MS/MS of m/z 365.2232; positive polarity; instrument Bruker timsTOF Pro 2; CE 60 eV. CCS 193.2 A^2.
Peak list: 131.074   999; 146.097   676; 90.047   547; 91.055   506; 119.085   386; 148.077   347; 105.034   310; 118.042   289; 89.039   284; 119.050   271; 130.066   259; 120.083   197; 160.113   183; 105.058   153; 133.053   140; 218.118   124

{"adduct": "[M+H]+", "neutral_mass": "364.2151", "precursor_ion": "C23H29N2O2+", "fragments": "148.077 C9H10NO+, 146.097 C10H12N+, 131.074 C9H9N+, 119.085 C9H11+, 118.042 C8H6O+, 105.034 C7H5O+, 91.055 C7H7+, 90.047 C7H6+", "diagnostic_ions": "105.034 = benzoyl, 91.055 = benzyl/tropylium", "formula": "C23H28N2O2", "rdbe": "11", "groups": "amide; benzene ring", "smiles": "Cc1cc2c(cc1C)N(C(=O)c1ccc(CN(C)C(=O)C(C)C)cc1)CC2"}
